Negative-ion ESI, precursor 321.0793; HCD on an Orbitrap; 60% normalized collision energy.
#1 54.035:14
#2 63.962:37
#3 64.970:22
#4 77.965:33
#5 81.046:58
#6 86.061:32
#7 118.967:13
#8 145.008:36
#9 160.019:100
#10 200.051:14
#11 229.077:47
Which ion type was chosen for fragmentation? [M+Cl]-
Predicted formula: C11H18N4O3S
Compound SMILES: CCC(=O)N1CCC(NS(=O)(=O)c2ccnn2C)C1
